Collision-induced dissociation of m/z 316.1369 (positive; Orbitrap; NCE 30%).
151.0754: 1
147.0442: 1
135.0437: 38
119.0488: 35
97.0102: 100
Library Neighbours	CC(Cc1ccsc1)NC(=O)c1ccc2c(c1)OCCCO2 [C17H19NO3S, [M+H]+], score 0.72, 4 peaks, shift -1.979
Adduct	[M+H]+
Formula	C18H21NO2S
Fragments	119.0488 C8H7O+; 97.0102 C5H5S+
Rdbe	9
Smiles	Cc1ccccc1C(=O)N(Cc1cccs1)C1CCOCC1
